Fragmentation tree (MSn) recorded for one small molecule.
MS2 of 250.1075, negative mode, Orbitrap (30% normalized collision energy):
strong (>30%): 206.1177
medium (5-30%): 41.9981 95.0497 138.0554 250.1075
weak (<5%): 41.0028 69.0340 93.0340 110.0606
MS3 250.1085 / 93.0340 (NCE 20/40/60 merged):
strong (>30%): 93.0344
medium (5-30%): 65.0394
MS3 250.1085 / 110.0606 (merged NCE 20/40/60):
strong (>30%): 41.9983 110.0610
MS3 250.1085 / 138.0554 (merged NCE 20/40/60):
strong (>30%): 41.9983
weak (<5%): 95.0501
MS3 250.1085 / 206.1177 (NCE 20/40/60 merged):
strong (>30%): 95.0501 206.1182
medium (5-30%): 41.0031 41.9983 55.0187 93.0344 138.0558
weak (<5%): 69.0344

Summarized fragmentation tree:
C13H16NO4-, minus C7H11NO3 gives C6H5O-
C13H16NO4-, minus C7H8O3 gives C6H8NO-
C13H16NO4-, minus C6H8O2 gives C7H8NO2-
C13H16NO4-, minus CO2 gives C12H16NO2-
Adduct: [M-H]-
Formula: C13H17NO4
Name: 1-(3,5-dimethylfuran-2-carbonyl)-3-methylpyrrolidine-3-carboxylic acid
Smiles: Cc1cc(C)c(C(=O)N2CCC(C)(C(=O)O)C2)o1
